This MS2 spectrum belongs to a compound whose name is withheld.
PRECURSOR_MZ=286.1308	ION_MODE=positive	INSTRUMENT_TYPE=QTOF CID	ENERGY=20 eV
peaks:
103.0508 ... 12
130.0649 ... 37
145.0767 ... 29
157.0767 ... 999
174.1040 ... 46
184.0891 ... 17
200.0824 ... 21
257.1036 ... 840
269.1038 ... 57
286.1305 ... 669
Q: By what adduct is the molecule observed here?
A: [M+H]+
Q: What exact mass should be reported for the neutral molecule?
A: 285.1226
Q: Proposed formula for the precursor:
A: C14H16N5O2+
Q: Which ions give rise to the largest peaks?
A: 269.1038 C14H13N4O2+; 257.1036 C13H13N4O2+; 157.0767 C10H9N2+
Q: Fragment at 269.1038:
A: C14H13N4O2+
Q: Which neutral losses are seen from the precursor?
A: H3N (ammonia) to 269.1038
Q: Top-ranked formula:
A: C14H15N5O2
Q: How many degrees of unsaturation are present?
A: 10
Q: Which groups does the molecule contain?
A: amide, urea, benzene ring, pyrazole
Q: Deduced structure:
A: O=C1NCC(C(=O)NCc2ccccc2-n2cccn2)N1
